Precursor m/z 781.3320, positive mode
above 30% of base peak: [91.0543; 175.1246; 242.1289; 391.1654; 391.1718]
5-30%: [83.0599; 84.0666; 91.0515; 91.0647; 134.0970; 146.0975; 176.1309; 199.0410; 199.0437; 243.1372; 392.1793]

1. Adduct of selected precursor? [2M+H]+
2. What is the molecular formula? C20H26N2O4S
3. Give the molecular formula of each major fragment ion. 199.0410 C9H11O3S+, 176.1309 C11H16N2+, 175.1246 C11H15N2+, 134.0970 C9H12N+, 91.0543 C7H7+
4. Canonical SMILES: S(=O)(=O)(c1cc(OC)c(C)cc1OC)N1CCN(Cc2ccccc2)CC1
5. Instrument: Bruker timsTOF Pro 2
6. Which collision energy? 60 eV
7. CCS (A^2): 283.4
